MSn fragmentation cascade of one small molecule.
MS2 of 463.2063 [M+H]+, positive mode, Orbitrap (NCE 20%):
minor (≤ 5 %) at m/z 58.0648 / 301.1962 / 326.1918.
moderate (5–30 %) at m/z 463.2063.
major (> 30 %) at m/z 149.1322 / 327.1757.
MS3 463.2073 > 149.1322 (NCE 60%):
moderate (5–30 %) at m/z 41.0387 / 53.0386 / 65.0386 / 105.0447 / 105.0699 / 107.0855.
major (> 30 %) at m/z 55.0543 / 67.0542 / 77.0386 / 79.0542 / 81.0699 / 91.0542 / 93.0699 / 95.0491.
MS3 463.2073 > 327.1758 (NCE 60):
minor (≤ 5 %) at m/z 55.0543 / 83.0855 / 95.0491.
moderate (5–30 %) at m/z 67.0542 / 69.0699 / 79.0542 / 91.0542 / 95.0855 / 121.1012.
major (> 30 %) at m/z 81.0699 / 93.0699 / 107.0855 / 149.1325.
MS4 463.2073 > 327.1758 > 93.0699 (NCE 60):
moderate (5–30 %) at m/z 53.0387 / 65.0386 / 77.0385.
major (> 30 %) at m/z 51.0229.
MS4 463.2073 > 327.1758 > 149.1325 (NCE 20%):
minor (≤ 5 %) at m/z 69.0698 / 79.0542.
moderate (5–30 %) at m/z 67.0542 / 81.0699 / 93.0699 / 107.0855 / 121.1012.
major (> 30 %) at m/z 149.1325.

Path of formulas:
C24H32FN2O4S+ -(C13H15FN2O4S)-> C11H17+
C24H32FN2O4S+ -(C3H8N2O2S)-> C21H24FO2+ -(C14H15FO2)-> C7H9+
C24H32FN2O4S+ -(C3H8N2O2S)-> C21H24FO2+ -(C10H7FO2)-> C11H17+
What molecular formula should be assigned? C24H31FN2O4S. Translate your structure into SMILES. O=C(NS(=O)(=O)N1CCC1)c1cc(C2CC2)c(OCC23CC4CC(CC(C4)C2)C3)cc1F.
